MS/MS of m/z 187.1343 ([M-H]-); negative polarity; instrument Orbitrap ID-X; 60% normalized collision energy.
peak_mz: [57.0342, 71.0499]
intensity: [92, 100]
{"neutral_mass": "188.1412", "candidate_formulas": "C10H20O3 (+1.8 ppm)", "formula": "C10H20O3", "class": "Lipids and lipid-like molecules > Fatty Acyls > Fatty acids and conjugates", "groups": "carboxylic acid, alcohol", "name": "5-hydroxydecanoic acid", "smiles": "CCCCCC(O)CCCC(=O)O"}
